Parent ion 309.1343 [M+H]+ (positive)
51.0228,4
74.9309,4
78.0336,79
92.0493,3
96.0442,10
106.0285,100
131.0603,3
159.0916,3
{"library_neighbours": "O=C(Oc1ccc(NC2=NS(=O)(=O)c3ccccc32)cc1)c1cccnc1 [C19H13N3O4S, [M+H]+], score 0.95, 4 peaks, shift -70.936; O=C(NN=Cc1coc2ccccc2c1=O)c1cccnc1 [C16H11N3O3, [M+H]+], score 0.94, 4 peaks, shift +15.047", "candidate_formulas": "C9H17F5N4O2 (-0.5 ppm), C17H24OS2 (+0.5 ppm), C17H16N4O2 (-1.0 ppm), C10H16N10S (-3.2 ppm), C12H19F3N4S (-4.0 ppm); 20 CHNOPSFCl formulas within 5 ppm", "formula": "C17H16N4O2", "fragments": "106.0285 C6H4NO+; 96.0442 C5H6NO+; 78.0336 C5H4N+", "smiles": "Cc1c(NC(=O)c2cccnc2)c(=O)n(-c2ccccc2)n1C", "name": "nifenazone", "instrument": "Orbitrap ID-X", "collision_energy": "NCE 60"}
